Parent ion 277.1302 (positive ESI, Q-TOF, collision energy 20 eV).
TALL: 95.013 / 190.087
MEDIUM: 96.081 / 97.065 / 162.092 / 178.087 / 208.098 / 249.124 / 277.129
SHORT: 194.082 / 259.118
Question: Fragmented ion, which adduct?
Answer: [M+H]+
Question: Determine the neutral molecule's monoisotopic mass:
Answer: 276.1222
Question: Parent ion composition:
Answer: C13H17N4O3+
Question: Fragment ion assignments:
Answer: 208.098 C11H14NO3+, 190.087 C11H12NO2+, 178.087 C10H12NO2+, 162.092 C10H12NO+, 95.013 C5H3O2+
Question: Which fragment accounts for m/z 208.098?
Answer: C11H14NO3+
Question: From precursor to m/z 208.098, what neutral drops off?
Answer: C2H3N3
Question: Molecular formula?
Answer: C13H16N4O3
Question: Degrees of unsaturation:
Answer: 8
Question: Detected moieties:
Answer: amide, alcohol, piperidine, furan
Question: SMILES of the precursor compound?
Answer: O=C(c1ccco1)N1CCCC(O)(Cn2ccnn2)C1
